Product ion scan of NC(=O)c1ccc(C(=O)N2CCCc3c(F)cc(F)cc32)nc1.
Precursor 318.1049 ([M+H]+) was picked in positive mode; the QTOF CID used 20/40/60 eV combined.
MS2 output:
(78.034, 42) = C5H4N+; (121.040, 100) = C6H5N2O+; (139.051, 3); (149.035, 65) = C7H5N2O2+; (168.062, 2) = C9H8F2N+; (318.105, 55) = C16H14F2N3O2+
CCS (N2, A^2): 172.4
